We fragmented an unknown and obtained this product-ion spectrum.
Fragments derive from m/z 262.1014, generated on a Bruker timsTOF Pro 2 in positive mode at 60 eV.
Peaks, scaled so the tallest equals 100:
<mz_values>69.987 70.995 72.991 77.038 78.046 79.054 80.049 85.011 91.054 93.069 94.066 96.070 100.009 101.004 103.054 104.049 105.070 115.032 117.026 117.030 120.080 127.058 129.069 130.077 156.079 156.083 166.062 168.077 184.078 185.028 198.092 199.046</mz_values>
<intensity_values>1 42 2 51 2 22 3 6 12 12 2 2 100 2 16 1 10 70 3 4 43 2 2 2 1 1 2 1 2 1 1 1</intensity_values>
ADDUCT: [M+H]+
NEUTRAL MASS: 261.0936
PRECURSOR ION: C13H16N3OS+
FRAGMENTS: 120.080 C8H10N+; 115.032 C4H7N2S+; 103.054 C8H7+; 100.009 C3H4N2S+; 77.038 C6H5+
DIAGNOSTIC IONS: 77.038 = phenyl
FORMULA: C13H15N3OS
RDBE: 8
GROUPS: amide; benzene ring
SMILES: c1(CC)nnsc1C(=O)Nc1ccc(C)cc1C
